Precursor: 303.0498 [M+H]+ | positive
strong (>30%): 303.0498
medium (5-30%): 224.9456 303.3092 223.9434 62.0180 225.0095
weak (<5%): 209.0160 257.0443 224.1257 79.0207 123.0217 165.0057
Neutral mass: 302.0427. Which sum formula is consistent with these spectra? C15H10O7. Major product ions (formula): 257.0443 C14H9O5+. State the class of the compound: Phenylpropanoids and polyketides / Flavonoids. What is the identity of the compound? Viscidulin I. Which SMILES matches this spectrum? O=c1c(O)c(-c2c(O)cccc2O)oc2cc(O)cc(O)c12. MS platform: Orbitrap ID-X. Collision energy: NCE 20.
